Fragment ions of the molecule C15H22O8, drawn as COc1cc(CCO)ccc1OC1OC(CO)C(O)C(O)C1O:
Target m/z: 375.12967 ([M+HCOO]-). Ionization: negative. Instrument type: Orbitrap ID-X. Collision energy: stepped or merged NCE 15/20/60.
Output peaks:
# LARGE, over 30%
44.99780 [CHO2-]
# MEDIUM, 5 to 30%
152.04739 [C8H8O3-] / 167.03462 / 167.07088 [C9H11O3-] / 375.12743
# SMALL, up to 5%
108.02124 [C6H4O2-] / 152.01137 / 161.04501 [C6H9O5-]
